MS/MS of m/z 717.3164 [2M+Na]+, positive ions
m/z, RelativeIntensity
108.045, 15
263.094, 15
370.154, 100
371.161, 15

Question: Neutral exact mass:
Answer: 347.1645
Question: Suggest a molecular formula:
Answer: C18H22FN3O3
Question: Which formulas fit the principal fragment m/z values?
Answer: 370.154 C18H22FN3NaO3+, 108.045 C6H6NO+
Question: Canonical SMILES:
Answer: Cc1nn(C)c(C)c1OCC(=O)N1CC(O)CC1c1ccc(F)cc1
Question: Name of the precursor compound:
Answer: 1-[2-(4-fluorophenyl)-4-hydroxypyrrolidin-1-yl]-2-[(1,3,5-trimethyl-1H-pyrazol-4-yl)oxy]ethan-1-one
Question: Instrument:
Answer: Bruker timsTOF Pro 2
Question: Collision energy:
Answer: 40 eV
Question: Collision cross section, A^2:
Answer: 265.1
